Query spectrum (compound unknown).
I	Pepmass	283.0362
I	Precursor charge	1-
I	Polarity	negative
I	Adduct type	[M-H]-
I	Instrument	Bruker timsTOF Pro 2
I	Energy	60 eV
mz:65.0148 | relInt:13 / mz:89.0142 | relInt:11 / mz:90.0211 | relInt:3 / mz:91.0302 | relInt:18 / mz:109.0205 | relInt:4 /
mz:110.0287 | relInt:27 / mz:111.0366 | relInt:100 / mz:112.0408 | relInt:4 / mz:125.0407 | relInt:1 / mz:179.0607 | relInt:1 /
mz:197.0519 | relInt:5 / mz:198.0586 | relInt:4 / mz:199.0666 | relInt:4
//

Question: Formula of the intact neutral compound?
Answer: C12H10F2N2O2S
Question: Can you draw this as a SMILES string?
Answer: Cc1cc(S(=O)(=O)Nc2ccncc2F)ccc1F
